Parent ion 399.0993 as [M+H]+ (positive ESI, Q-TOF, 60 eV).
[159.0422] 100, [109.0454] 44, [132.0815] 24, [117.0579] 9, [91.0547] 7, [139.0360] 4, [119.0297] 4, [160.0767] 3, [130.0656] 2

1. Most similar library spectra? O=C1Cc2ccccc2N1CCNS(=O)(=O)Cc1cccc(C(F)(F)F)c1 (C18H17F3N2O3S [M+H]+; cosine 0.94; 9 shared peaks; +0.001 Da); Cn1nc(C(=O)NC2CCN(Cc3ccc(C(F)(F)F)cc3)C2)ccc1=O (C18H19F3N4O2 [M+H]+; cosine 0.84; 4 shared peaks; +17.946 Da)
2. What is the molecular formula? C18H17F3N2O3S
3. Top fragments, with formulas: 159.0422 C8H6F3+, 119.0297 C8H4F+, 91.0547 C7H7+
4. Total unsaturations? 10
5. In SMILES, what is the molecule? O=C1Cc2ccccc2N1CCNS(=O)(=O)Cc1ccccc1C(F)(F)F
6. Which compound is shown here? N-[2-(2-oxo-2,3-dihydro-1H-indol-1-yl)ethyl]-1-[2-(trifluoromethyl)phenyl]methanesulfonamide
